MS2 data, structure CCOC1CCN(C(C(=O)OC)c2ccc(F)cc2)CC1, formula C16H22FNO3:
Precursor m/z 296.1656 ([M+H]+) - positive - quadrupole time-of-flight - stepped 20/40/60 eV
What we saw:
```text
[82.0651,2] (C5H8N+)
[91.0542,6] (C7H7+)
[95.0293,8] (C6H4F+)
[96.0367,3] (C6H5F+)
[109.0451,42] (C7H6F+)
[111.0606,5] (C7H8F+)
[123.0245,13] (C7H4FO+)
[128.1074,2] (C7H14NO+)
[139.0559,100] (C8H8FO+)
[167.0510,27] (C9H8FO2+)
[236.1446,4] (C14H19FNO+)
[250.1245,11] (C14H17FNO2+)
[296.1663,56] (C16H23FNO3+)
```
